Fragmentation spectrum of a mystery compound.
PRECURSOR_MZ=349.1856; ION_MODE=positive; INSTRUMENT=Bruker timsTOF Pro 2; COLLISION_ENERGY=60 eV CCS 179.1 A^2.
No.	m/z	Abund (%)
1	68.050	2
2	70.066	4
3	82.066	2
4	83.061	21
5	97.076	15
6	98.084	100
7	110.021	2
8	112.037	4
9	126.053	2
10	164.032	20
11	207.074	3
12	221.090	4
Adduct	[M+H]+
Precursor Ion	C15H24F3N4O2+
Formula	C15H23F3N4O2
Smiles	O=C(CN1CCN(C2CCN(CC(F)(F)F)C2=O)CC1)NC1CC1
